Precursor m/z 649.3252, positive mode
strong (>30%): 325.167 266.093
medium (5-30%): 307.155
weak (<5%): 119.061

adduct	[2M+H]+
formula	C18H20N4O2
fragments	325.167 C18H21N4O2+, 307.155 C18H19N4O+, 266.093 C15H12N3O2+
smiles	CCN(C)C(=O)c1cccc(NC(=O)c2ccnc(C3CC3)n2)c1
instrument	Bruker timsTOF Pro 2
collision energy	stepped 20/40/60 eV
ccs	252.2
